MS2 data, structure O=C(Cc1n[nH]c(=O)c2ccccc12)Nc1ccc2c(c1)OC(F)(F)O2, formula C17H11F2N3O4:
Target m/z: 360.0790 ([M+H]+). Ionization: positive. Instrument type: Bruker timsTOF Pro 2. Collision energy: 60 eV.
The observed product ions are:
+++, 30-100% | 77.039 [C6H5+] / 103.055
++, 5-30% | 102.047 / 131.050 / 131.061 / 159.056
+, 0-5% | 130.043 / 159.060 / 160.067
